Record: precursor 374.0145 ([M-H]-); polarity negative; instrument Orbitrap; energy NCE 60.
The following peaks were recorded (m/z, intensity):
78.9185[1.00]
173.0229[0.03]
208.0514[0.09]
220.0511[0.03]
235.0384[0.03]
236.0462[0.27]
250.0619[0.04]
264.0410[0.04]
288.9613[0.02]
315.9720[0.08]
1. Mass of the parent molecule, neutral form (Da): 375.0219
2. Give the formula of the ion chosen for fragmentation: C16H13BrN3O3-
3. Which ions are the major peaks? 315.9720 C13H7BrN3O2-, 250.0619 C14H8N3O2-, 78.9185 Br-
4. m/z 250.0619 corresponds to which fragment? C14H8N3O2-
5. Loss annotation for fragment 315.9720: C3H6O
6. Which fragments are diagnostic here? 78.9185 = bromide
7. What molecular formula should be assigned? C16H14BrN3O3
8. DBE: 11
9. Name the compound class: Organoheterocyclic compounds > Diazanaphthalenes > Benzodiazines
10. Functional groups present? phenol, methoxy, aniline nitrogen, benzene ring, pyrimidine, aryl bromide
11. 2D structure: COc1cc2ncnc(Nc3ccc(O)c(Br)c3)c2cc1OC
12. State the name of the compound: WHI-P154
